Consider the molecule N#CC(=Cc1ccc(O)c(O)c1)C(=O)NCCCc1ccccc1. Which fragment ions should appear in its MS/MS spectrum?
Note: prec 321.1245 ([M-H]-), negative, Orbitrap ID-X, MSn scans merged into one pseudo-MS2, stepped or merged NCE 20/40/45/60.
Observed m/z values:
strong (>30%): 160.0402
medium (5-30%): 109.0294 131.0376 159.0326 321.1232
weak (<5%): 114.0349 142.0298
